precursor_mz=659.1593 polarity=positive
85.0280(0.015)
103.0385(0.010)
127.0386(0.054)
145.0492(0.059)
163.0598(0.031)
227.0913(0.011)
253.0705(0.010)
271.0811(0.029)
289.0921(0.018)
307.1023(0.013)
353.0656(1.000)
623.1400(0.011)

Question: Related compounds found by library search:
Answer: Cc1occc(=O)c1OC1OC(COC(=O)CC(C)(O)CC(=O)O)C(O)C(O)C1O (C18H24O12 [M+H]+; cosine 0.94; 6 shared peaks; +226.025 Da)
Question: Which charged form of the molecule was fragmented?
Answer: [M+H]+
Question: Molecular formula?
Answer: C31H30O16
Question: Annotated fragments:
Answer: 353.0656 C19H13O7+, 145.0492 C6H9O4+, 127.0386 C6H7O3+
Question: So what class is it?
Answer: Coumarins and derivatives / Coumarin glycosides
Question: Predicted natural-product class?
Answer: Shikimates and Phenylpropanoids > Coumarins
Question: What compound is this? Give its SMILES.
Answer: COc1cc2cc(Oc3ccc4ccc(=O)oc4c3)c(=O)oc2cc1OC1OC(COC(=O)CC(C)(O)CC(=O)O)C(O)C(O)C1O
Question: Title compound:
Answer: HY-N8128
Question: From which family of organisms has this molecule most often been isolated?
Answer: Thymelaeaceae
Question: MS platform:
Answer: Orbitrap ID-X
Question: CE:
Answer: 15% (normalized)
